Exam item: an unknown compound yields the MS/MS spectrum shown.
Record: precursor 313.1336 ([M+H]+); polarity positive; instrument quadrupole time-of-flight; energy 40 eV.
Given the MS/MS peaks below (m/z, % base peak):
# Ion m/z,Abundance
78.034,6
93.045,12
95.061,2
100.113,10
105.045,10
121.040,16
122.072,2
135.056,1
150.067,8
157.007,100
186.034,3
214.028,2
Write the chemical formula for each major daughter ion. 186.034 C6H8N3O2S+; 157.007 C5H5N2O2S+; 150.067 C7H8N3O+; 121.040 C6H5N2O+; 105.045 C6H5N2+; 100.113 C6H14N+; 93.045 C5H5N2+; 78.034 C5H4N+
Identify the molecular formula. C13H20N4O3S
RDB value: 6
Assigned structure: CC1CCCN(S(=O)(=O)NCC(=O)Nc2ccccn2)C1
